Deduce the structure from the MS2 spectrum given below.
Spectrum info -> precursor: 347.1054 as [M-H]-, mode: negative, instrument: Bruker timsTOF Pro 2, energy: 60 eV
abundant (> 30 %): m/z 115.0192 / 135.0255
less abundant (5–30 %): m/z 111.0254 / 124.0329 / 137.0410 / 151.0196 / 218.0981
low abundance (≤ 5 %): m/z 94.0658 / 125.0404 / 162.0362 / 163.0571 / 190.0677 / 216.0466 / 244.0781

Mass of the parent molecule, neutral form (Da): 348.1121
Looking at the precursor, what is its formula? C17H16FN2O5-
Assign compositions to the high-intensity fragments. 137.0410 C8H6FO-; 135.0255 C8H4FO-; 115.0192 C8H3O-
Annotation, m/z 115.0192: C8H3O-
Loss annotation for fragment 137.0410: C9H10N2O4
Which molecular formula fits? C17H17FN2O5
Unsaturation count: 10
What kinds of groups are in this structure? carboxylic acid; amide; benzene ring; piperidine; furan; aryl fluoride
Deduced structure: CNC(=O)C1CCC(C(=O)O)N(C(=O)c2coc3ccc(F)cc23)C1
Assigned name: (2S,5S)-1-(5-fluoro-1-benzofuran-3-carbonyl)-5-(methylcarbamoyl)piperidine-2-carboxylic acid
